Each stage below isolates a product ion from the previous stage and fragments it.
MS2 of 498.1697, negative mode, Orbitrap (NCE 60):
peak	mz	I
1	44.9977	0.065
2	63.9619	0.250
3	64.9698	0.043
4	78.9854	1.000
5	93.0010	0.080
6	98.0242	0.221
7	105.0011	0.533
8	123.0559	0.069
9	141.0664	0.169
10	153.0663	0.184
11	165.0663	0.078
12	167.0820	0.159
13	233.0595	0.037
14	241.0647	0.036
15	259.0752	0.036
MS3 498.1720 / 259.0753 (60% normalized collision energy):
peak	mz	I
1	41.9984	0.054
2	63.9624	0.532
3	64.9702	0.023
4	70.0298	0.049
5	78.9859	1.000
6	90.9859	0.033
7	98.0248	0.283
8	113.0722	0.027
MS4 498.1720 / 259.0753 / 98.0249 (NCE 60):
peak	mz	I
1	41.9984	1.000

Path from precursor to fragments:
C25H28N3O6S-, minus C15H13NO2 gives C10H15N2O4S-, minus C6H11NO2S gives C4H4NO2-
ADDUCT: [M+HCOO]-
FORMULA: C24H27N3O4S
SMILES: O=C(NCCN1CCS(=O)(=O)CC1)C1CC(=O)N(c2ccc3c(c2)Cc2ccccc2-3)C1
